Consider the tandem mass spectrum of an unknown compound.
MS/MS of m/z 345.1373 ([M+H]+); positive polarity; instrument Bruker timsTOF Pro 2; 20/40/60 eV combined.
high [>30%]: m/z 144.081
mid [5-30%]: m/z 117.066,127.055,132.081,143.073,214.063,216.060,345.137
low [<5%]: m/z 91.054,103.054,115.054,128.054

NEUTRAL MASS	344.1292
PRECURSOR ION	C19H22ClN2O2+
FORMULA	C19H21ClN2O2
SMILES	OC(CNCCc1c[nH]c2ccccc12)COc1ccc(Cl)cc1
